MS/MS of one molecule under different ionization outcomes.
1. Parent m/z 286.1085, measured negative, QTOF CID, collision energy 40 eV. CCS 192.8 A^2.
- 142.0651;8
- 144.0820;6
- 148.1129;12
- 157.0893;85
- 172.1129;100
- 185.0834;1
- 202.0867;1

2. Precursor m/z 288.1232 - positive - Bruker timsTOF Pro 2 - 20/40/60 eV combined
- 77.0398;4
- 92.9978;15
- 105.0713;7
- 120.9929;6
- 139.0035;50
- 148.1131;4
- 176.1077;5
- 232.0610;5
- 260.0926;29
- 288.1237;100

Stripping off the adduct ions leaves 287.1158 from 286.1085 as [M-H]-; 287.1159 from 288.1232 as [M+H]+.
- Determine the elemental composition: C16H17NO4
- Which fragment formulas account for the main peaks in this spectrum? from the [M-H]- precursor, 172.1129 C12H14N-; 157.0893 C11H11N-; 148.1129 C10H14N-; 144.0820 C10H10N-; 142.0651 C10H8N-
- Canonical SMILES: CCc1ccc(CC)c(NC(=O)c2cc(C(=O)O)co2)c1
